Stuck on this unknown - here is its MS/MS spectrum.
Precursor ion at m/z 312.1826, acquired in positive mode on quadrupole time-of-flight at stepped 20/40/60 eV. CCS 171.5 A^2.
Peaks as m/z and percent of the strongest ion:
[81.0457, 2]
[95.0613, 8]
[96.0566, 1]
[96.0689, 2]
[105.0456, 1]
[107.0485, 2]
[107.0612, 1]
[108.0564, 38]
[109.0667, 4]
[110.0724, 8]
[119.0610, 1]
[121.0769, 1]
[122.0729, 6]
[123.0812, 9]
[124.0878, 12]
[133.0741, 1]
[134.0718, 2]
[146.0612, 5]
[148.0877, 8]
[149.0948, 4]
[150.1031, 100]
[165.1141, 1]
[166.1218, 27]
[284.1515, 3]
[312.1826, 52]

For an [M+H]+ ion, the uncharged species has mass 312.1826 - 1.0073 = 311.1753 Da.
Formula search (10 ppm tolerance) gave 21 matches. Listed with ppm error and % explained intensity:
C14H22FN5O2 -1.4 ppm, 100%
C17H21N5O +2.3 ppm, 100%
C15H26N3O2P -3.0 ppm, 100%
C14H25N5OS -8.5 ppm, 100%
Candidate C17H21N5O preferred (+2.3 ppm, RDBE 10); candidates such as C14H22FN5O2 achieve the same coverage only with more heteroatom kinds.
Subformula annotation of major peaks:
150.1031 C8H12N3+, loss of C9H10N2O
124.0878 C6H10N3+, loss of C11H12N2O
123.0812 C8H11O+, loss of C9H11N5
110.0724 C5H8N3+, loss of C12H14N2O
108.0564 C5H6N3+, loss of C12H16N2O
Identification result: 2-methoxy-4-({[1-(1-methyl-1H-pyrazol-4-yl)pyrrolidin-3-yl]amino}methyl)benzonitrile (C17H21N5O) with SMILES COc1cc(CNC2CCN(c3cnn(C)c3)C2)ccc1C#N.
